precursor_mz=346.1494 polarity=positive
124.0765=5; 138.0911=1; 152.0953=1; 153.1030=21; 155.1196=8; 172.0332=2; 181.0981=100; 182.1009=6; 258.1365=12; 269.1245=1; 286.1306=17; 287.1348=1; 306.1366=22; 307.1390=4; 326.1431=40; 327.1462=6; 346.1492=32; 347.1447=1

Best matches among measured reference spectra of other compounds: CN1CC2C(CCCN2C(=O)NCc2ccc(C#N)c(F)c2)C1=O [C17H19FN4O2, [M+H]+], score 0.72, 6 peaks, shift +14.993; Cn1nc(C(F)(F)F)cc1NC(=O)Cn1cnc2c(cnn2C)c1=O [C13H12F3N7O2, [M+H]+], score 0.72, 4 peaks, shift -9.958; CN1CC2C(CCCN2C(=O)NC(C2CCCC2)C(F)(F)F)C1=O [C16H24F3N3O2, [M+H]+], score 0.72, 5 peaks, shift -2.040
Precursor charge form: [M+H]+
Candidate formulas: C14H18F3N5O2 (+2.5 ppm), C9H19ClF3N9 (+5.0 ppm), C9H16F5N9 (-8.0 ppm); 57 CHNOPSFCl formulas within 10 ppm
Formula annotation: C14H18F3N5O2
Annotated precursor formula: C14H19F3N5O2+
Which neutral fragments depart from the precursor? FH (hydrogen fluoride) to 326.1431
Functional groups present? lactam; urea; piperidine; pyrazole; trifluoromethyl
Give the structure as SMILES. CN1CC2C(CCCN2C(=O)Nc2cn(C)nc2C(F)(F)F)C1=O
Which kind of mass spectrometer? Bruker timsTOF Pro 2
CE: 20 eV
CCS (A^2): 205.6
